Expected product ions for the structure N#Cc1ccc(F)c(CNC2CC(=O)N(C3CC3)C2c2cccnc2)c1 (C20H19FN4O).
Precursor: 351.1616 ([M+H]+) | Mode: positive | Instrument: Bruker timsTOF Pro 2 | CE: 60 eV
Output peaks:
134.0411, 100% <C8H5FN+> | 133.0786, 2% | 132.0817, 4% |
130.0662, 4% | 120.0818, 4% | 119.0618, 5% |
117.0583, 8% | 107.0714, 3% | 107.0300, 12% <C7H4F+> |
106.0660, 4% | 94.0657, 8% <C6H8N+> | 93.0580, 11% |
92.0502, 10% | 80.0502, 6%
